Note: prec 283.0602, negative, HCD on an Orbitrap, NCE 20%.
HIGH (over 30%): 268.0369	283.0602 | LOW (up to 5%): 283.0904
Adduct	[M-H]-
Formula	C16H12O5
Smiles	COc1c(O)c(C)cc2c1C(=O)c1c(O)cccc1C2=O
Name	Obtusifolin
Main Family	Fabaceae
